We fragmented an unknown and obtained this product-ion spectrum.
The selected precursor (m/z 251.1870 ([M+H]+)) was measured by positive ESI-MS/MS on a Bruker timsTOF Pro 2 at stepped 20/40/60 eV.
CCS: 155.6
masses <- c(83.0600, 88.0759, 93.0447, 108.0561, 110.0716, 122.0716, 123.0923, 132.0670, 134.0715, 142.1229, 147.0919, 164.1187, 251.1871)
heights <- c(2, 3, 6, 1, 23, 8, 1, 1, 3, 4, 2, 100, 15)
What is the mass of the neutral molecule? 250.1794. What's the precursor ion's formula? C13H23N4O+. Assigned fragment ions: 164.1187 C9H14N3+; 142.1229 C8H16NO+; 122.0716 C6H8N3+; 110.0716 C5H8N3+; 93.0447 C5H5N2+. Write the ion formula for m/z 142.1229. C8H16NO+. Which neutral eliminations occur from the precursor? C4H9NO (morpholine) to 164.1187. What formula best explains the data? C13H22N4O. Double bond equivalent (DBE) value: 5. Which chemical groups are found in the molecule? tertiary amine, aniline nitrogen, morpholine, pyrimidine. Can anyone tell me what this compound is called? 5-methyl-N-[2-methyl-2-(morpholin-4-yl)propyl]pyrimidin-2-amine. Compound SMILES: Cc1cnc(NCC(C)(C)N2CCOCC2)nc1.
